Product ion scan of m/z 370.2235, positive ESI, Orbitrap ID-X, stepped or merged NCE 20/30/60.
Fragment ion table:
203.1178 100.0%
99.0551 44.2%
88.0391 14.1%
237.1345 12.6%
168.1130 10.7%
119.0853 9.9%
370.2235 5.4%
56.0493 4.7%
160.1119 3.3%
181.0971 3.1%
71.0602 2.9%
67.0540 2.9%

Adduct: [M+H]+
Neutral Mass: 369.2165
Precursor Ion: C20H28N5O2+
Fragments: 237.1345 C11H17N4O2+; 203.1178 C12H15N2O+; 99.0551 C4H7N2O+
Formula: C20H27N5O2
Rdbe: 10
Groups: tertiary amine; urea; benzene ring; piperidine
Smiles: Cc1noc(C2CCCN(C(=O)NCCN3CCc4ccccc4C3)C2)n1
